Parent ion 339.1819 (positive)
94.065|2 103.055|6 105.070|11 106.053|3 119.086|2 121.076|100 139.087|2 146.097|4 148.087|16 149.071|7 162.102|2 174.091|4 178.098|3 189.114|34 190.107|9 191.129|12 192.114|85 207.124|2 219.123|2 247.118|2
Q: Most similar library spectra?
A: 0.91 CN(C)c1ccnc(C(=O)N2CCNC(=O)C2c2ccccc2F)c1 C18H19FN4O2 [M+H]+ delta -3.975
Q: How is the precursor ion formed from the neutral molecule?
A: [M+H]+
Q: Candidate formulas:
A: C19H22N4O2 (+1.0 ppm), C15H27FO7 (+1.6 ppm), C9H23FN10OS (-4.4 ppm), C12H27FN6S2 (+7.0 ppm); 39 CHNOPSFCl formulas within 10 ppm
Q: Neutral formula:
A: C19H22N4O2
Q: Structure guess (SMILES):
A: Cc1ccccc1C1C(=O)NCCN1C(=O)c1cc(N(C)C)ccn1
Q: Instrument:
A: Bruker timsTOF Pro 2
Q: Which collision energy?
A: 40 eV
Q: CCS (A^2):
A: 178.2
